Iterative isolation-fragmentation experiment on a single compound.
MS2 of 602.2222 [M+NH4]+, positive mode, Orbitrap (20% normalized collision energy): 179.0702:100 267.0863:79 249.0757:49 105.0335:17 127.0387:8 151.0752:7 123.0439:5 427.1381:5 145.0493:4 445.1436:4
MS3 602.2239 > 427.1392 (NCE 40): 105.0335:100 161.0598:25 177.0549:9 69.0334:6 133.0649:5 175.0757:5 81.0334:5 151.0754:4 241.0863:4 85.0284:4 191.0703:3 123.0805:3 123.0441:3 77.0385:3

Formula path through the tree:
C30H36NO12+ -(C7H13NO4)-> C23H23O8+
FORMULA	C30H32O12
CLASS	Prenol lipids / Terpene glycosides
NAME	Benzoylpaeoniflorin
SMILES	CC12CC3(O)OC(O1)C1(COC(=O)c4ccccc4)C3CC21OC1OC(COC(=O)c2ccccc2)C(O)C(O)C1O
MAIN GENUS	Paeonia
